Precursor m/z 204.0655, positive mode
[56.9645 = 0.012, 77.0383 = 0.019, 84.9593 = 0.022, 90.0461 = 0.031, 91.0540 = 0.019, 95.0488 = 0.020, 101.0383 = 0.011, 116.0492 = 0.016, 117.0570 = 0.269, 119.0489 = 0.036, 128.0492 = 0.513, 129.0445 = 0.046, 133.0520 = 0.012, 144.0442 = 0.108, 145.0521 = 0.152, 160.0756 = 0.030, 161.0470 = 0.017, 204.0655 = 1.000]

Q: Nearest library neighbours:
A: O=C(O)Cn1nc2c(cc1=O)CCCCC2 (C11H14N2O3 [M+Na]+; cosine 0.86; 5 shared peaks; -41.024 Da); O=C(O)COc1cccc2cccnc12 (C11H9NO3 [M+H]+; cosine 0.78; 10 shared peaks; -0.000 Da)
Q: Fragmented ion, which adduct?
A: [M+H]+
Q: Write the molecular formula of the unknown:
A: C11H9NO3
Q: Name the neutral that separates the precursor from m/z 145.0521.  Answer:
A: C2H3O2
Q: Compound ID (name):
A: 3-methoxyquinoline-4-carboxylic acid
Q: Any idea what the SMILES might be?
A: COc1cnc2ccccc2c1C(=O)O
Q: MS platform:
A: Orbitrap ID-X
Q: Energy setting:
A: NCE 20/45/60 merged
